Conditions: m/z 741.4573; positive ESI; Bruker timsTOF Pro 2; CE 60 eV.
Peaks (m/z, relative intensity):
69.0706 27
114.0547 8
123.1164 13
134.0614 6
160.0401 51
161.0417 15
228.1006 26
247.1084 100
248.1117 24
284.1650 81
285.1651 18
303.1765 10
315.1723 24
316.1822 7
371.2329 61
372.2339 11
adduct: [2M+H]+
formula: C22H30N2O3
groups: amide, benzene ring, morpholine
smiles: CC(C)=CC1C(C(=O)Nc2cccc(C(=O)N3CCOCC3)c2C)C1(C)C
